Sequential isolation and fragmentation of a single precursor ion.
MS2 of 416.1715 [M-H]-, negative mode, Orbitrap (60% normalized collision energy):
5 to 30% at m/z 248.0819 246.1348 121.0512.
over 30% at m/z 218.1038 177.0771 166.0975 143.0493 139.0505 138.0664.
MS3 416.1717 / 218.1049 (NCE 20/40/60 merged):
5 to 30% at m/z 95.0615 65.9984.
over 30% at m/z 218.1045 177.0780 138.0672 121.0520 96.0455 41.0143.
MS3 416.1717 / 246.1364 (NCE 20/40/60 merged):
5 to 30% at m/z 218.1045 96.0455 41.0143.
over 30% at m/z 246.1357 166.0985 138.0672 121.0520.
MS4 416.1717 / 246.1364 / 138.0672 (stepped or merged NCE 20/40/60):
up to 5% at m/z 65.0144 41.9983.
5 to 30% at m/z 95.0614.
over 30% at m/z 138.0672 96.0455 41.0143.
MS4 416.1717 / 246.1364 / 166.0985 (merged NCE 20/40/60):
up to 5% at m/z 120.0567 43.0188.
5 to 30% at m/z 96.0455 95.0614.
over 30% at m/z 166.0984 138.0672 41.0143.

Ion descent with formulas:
C23H22N5O3-, minus C13H10O2 gives C10H12N5O-
1. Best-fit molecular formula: C23H23N5O3
2. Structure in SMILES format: CCOc1ccc2ccccc2c1C(=O)Nc1cc(C)nn1-c1nc(=O)cc(CC)[nH]1
